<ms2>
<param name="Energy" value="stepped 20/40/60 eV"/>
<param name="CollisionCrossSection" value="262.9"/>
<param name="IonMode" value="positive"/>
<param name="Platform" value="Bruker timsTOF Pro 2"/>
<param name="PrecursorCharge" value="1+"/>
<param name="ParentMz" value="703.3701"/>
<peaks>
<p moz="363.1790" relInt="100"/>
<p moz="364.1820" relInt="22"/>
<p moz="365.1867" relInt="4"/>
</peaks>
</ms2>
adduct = [2M+Na]+
neutral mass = 340.1899
formula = C19H24N4O2
